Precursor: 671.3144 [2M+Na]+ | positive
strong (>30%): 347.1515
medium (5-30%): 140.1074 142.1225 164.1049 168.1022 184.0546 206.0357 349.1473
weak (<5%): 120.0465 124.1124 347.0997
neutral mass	324.1620
formula	C15H24N4O2S
fragments	206.0357 C7H9N3NaOS+, 184.0546 C7H10N3OS+, 168.1022 C9H14NO2+, 164.1049 C8H15NNaO+, 142.1225 C8H16NO+, 140.1074 C8H14NO+
rdbe	6
smiles	CC(C)c1nnc(CNC(=O)N2CCCC2C2CCCO2)s1
name	2-(oxolan-2-yl)-N-{[5-(propan-2-yl)-1,3,4-thiadiazol-2-yl]methyl}pyrrolidine-1-carboxamide
instrument	Bruker timsTOF Pro 2
collision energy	60 eV
ccs	257.9
